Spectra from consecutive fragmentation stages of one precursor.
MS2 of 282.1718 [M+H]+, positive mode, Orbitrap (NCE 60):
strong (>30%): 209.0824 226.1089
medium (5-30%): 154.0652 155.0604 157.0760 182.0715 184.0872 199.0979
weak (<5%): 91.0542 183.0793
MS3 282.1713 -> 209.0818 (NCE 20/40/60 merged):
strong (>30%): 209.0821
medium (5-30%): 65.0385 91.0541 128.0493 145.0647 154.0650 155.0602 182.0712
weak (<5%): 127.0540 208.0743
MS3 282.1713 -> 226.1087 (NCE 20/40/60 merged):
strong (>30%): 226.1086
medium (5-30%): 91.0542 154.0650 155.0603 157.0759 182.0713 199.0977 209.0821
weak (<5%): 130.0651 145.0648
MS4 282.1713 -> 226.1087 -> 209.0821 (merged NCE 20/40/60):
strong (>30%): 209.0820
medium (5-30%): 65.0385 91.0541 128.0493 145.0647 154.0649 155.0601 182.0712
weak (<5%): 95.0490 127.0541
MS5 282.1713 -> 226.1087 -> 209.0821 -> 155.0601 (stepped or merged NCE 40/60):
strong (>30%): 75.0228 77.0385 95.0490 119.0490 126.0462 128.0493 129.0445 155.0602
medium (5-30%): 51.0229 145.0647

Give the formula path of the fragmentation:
C16H20N5+ -(C4H11N)-> C12H9N4+
C16H20N5+ -(C4H8)-> C12H12N5+ -(H3N)-> C12H9N4+ -(C2H2N2)-> C10H7N2+
Predicted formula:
C16H19N5
What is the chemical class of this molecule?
Pyrazoles
Top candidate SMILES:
c1cc(-c2nn(C(C)(C)C)c3ncnc(N)c23)ccc1C
